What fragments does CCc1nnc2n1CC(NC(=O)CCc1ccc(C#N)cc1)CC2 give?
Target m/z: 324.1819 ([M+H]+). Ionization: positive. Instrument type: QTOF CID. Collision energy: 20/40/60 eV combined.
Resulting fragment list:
  324.182   1.000 [C18H22N5O+]
  168.114   0.108
  167.130   0.059 [C8H15N4+]
  150.103   0.501 [C8H12N3+]
  148.088   0.027 [C8H10N3+]
  138.103   0.034 [C7H12N3+]
  135.080   0.029 [C9H11O+]
  130.066   0.127 [C9H8N+]
  124.088   0.074 [C6H10N3+]
  122.072   0.021 [C6H8N3+]
  116.050   0.045 [C8H6N+]
  111.080   0.048 [C7H11O+]
  103.055   0.069 [C8H7+]
  98.072   0.042 [C4H8N3+]
  95.061   0.042 [C5H7N2+]
  78.034   0.032 [C5H4N+]
  68.050   0.024 [C4H6N+]
Collision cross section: 169.2
